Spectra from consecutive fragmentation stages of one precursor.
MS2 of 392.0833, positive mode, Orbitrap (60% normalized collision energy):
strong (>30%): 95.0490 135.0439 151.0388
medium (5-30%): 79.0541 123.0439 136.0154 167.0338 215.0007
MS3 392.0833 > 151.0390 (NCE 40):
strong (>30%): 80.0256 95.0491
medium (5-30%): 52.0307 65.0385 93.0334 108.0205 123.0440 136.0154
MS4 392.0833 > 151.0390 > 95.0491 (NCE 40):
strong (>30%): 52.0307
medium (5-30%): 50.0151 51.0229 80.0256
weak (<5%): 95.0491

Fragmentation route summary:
C15H22NO7S2+ -(C7H15NO4S2)-> C8H7O3+ -(C2O2)-> C6H7O+
State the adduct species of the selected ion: [M+H]+
Anyone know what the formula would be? C15H21NO7S2
Predicted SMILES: COc1ccc(S(=O)(=O)N2CCCC(S(C)(=O)=O)CC2)cc1C(=O)O
